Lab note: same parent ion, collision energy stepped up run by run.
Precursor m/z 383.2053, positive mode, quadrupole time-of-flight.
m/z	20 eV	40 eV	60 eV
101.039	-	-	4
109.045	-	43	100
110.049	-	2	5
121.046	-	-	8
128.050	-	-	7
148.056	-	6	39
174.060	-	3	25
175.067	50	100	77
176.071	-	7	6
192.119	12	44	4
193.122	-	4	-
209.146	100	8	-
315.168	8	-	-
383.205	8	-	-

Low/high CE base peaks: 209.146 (C12H18FN2+) / 109.045 (C7H6F+).
Precursor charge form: [M+H]+. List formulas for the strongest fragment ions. 209.146 C12H18FN2+; 192.119 C12H15FN+; 175.067 C10H8FN2+; 174.060 C10H7FN2+; 148.056 C9H7FN+; 109.045 C7H6F+. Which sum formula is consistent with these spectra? C22H24F2N4. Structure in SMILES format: Fc1ccc(CN2CCC(NC(c3ccc(F)cc3)c3ncc[nH]3)CC2)cc1.
